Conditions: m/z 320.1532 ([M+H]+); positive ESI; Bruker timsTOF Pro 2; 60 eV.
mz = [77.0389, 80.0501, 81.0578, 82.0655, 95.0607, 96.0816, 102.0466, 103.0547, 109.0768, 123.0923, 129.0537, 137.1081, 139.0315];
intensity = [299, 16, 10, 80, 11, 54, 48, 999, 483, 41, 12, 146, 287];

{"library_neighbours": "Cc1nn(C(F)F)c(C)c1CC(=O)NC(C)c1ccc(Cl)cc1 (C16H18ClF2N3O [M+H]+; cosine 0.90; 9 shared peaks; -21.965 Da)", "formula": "C17H22ClN3O", "precursor_ion": "C17H23ClN3O+", "smiles": "CCn1nc(C)c(CC(=O)NC(C)c2ccc(Cl)cc2)c1C"}
